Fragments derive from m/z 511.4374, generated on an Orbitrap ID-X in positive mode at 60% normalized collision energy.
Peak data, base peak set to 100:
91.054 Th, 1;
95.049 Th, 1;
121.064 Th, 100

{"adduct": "[M]+", "formula": "C32H55N4O+", "diagnostic_ions": "121.064 = methoxybenzyl", "class": "Phenol ethers / Anisoles", "smiles": "CCCCCCCCCCCCCCCC[N+](C)(C)CCN(Cc1ccc(OC)cc1)c1ncccn1", "name": "thonzonium"}
